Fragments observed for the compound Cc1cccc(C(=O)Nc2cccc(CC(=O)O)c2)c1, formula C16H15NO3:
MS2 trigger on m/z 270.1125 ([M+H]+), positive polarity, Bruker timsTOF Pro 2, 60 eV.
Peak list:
mz: [91.055,119.050,132.045,77.039,104.050,190.066,180.081,208.076,165.071,178.078]
intensity: [100,18,16,12,8,6,6,5,5,3]
assignment: ["C7H7+","C8H7O+","C8H6NO+","C6H5+","C7H6N+","C14H8N+","C13H10N+","C14H10NO+",null,null]
